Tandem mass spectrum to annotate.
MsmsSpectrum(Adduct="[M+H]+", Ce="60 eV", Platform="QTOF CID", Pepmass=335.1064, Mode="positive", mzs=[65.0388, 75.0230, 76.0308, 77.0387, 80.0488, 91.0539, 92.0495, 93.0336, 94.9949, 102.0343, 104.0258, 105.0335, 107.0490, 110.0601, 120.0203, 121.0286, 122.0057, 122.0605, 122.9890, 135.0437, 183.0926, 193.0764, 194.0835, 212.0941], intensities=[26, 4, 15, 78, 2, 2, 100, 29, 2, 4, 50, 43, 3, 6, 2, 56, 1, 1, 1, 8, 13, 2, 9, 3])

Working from [M+H]+: M = 335.1064 - 1.0073 = 334.0991 Da.
Within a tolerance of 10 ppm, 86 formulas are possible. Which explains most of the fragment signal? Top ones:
C14H12F2N6O2 +0.4 ppm, 99%
C16H18N2O4S +1.2 ppm, 100%
C11H13F3N6O3 -3.0 ppm, 99%
C11H19ClN6O2S +3.7 ppm, 100%
C10H19N6O3PS +4.3 ppm, 100%
Rather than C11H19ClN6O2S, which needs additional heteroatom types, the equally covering C16H18N2O4S is selected (+1.2 ppm, RDBE 9).
Interpretation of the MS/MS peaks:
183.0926 C12H11N2+, loss of C4H8O4S
105.0335 C7H5O+, loss of C9H14N2O3S; benzoyl
104.0258 C7H4O+, loss of C9H15N2O3S
102.0343 C7H4N+, loss of C9H15NO4S
92.0495 C6H6N+, loss of C10H13NO4S
77.0387 C6H5+, loss of C10H14N2O4S; phenyl
76.0308 C6H4+, loss of C10H15N2O4S
75.0230 C6H3+, loss of C10H16N2O4S
Fragment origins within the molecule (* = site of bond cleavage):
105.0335 *C(=O)c1ccc(*)cc1
104.0258 *C(=O)c1ccc(*)cc1
92.0495 *c1cccc(C)n1
77.0387 *c1ccc(*)cc1
Identified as O=S(=O)(CCOC)c1ccc(C(=O)Nc2cccc(C)n2)cc1 (molecular formula C16H18N2O4S).
